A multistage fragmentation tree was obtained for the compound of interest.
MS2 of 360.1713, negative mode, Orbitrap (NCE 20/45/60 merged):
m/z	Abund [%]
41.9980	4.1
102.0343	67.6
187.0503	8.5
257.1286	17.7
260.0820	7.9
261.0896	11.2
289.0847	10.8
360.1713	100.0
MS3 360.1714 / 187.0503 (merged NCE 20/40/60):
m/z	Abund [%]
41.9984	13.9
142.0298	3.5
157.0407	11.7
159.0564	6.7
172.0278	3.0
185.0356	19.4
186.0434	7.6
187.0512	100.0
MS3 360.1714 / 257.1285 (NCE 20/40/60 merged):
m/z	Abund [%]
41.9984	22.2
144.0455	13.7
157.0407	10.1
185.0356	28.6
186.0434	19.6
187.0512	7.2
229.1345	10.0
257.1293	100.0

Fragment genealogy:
C22H22N3O2-, minus C12H15N gives C10H7N2O2-
C22H22N3O2-, minus C7H5N gives C15H17N2O2-
What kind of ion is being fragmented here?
[M-H]-
State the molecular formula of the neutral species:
C22H23N3O2
What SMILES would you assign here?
CC(C)CCN1C(=O)CCc2cc(NC(=O)c3ccc(C#N)cc3)ccc21
